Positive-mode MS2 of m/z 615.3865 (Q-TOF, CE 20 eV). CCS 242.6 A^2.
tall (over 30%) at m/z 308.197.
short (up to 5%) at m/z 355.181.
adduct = [2M+H]+
neutral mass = 307.1896
formula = C16H25N3O3
fragments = 308.197 C16H26N3O3+
